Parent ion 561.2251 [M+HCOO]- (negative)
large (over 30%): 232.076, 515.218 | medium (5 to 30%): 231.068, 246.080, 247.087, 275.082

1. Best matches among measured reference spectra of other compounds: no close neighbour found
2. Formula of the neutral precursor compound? C31H28N6O2
3. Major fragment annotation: 515.218 C31H27N6O2-, 275.082 C17H11N2O2-, 232.076 C16H10NO-
4. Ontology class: Isoindolines
5. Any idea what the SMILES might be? Cn1cnc(Cn2ccc3ccc(CNCc4[nH]c5ccccc5c4C4NC(=O)c5ccc(O)cc54)cc32)c1
6. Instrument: Orbitrap ID-X, MSn scans merged into one pseudo-MS2
7. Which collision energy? NCE 15/20/40/60 merged
